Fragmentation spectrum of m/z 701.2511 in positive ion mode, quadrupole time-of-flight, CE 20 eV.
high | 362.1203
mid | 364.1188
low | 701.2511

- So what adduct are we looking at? [2M+Na]+
- Neutral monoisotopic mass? 339.1304
- Predicted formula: C17H22FNO3S
- Best-matching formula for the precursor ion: C34H44F2N2NaO6S2+
